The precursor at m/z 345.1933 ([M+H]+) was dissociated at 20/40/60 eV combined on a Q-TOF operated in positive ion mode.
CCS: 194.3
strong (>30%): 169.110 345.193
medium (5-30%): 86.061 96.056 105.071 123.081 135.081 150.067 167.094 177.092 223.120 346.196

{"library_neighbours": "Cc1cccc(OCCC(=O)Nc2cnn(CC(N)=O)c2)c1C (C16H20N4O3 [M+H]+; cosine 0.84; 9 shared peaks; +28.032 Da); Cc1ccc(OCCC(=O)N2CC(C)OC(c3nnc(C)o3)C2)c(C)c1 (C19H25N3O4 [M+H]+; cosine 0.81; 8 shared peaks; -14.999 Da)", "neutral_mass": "344.1848", "formula": "C18H24N4O3", "precursor_ion": "C18H25N4O3+", "smiles": "Cc1cc(C)cc(OCCC(=O)Nc2cnn(CC(=O)N(C)C)c2)c1"}
